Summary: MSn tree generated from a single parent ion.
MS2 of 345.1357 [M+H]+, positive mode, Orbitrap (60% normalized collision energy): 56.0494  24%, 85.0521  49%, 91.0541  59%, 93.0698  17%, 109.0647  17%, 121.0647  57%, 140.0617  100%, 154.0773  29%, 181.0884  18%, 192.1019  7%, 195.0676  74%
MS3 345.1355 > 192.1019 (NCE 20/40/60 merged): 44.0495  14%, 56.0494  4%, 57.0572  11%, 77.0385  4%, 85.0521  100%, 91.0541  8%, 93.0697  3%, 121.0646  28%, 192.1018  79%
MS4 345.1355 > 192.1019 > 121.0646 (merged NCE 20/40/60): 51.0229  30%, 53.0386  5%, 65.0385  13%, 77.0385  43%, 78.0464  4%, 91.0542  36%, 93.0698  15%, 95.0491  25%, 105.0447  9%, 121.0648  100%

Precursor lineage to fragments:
C17H18FN4O3+ -(C6H4FN3O)-> C11H14NO2+ -(C3H5NO)-> C8H9O+
Which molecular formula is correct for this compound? C17H17FN4O3. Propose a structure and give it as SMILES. Cc1ccccc1OCC(=O)N1CCN(c2ncc(F)cn2)C(=O)C1.
